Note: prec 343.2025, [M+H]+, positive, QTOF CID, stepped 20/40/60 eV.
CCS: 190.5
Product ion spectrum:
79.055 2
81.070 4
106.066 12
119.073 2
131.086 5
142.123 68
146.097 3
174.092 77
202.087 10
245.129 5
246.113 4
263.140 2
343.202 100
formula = C20H26N2O3
smiles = O=C1CCCN1c1ccc(CC(=O)N2CCOC3CCCCC32)cc1
